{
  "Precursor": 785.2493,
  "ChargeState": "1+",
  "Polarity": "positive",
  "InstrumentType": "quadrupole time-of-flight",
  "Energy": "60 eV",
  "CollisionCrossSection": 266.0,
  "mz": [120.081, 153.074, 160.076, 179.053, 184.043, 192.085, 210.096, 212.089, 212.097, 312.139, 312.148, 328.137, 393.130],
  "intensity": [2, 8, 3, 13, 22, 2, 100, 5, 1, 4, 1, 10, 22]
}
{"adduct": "[2M+H]+", "formula": "C19H24N2O3S2", "precursor_ion": "C38H49N4O6S4+", "fragments": "210.096 C11H16NOS+, 184.043 C8H10NO2S+, 179.053 C10H11OS+", "name": "N-methyl-N-[1-(4-sulfamoylphenyl)ethyl]-4H,5H,6H,7H,8H-cyclohepta[b]thiophene-2-carboxamide", "smiles": "C1CCCc2sc(C(=O)N(C)C(C)c3ccc(S(N)(=O)=O)cc3)cc2C1"}
